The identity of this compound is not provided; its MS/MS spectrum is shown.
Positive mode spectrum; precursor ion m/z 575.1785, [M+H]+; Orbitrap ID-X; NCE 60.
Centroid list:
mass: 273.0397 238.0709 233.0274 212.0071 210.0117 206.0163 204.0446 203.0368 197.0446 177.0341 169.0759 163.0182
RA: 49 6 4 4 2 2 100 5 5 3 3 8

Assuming [M+H]+, subtracting the adduct gives 575.1785 - 1.0073 = 574.1712 Da for the neutral.
5 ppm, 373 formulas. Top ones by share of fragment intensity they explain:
C22H23F5N8O5 +0.1 ppm, 100%
C26H27FN4O10 +0.2 ppm, 100%
C30H27F5N2O2S -0.2 ppm, 100%
C28H24F2N8O2S +0.2 ppm, 100%
C27H26ClF3N6O3 +0.9 ppm, 100%
Coverage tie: C27H26ClF3N6O3 and C22H23F5N8O5. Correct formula C27H26ClF3N6O3, mass error +0.9 ppm, RDBE 16.
Product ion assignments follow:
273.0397 C12H9ClF3N2+, loss of C15H18N4O3
233.0274 C12H7ClFN2+, loss of C15H20F2N4O3
203.0368 C11H8ClN2+, loss of C16H19F3N4O3
Assign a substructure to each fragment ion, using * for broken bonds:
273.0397 *C(c1ccc(Cl)cc1-n1ccc(C)n1)C(F)(F)F
203.0368 *C(*)c1ccc(Cl)cc1-n1ccc(C)n1
Solution: Telotristat ethyl (C27H26ClF3N6O3), SMILES O(c1cc(-c2ccc(CC(N)C(=O)OCC)cc2)nc(N)n1)C(c1ccc(Cl)cc1-n1ccc(C)n1)C(F)(F)F.
